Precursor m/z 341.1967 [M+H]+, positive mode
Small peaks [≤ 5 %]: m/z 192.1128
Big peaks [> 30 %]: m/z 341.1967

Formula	C19H24N4O2
Precursor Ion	C19H25N4O2+
Smiles	O=C(Nc1cn[nH]c1C1CCCN(C2CCOC2)C1)c1ccccc1
Instrument	Orbitrap ID-X
Collision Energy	NCE 20%
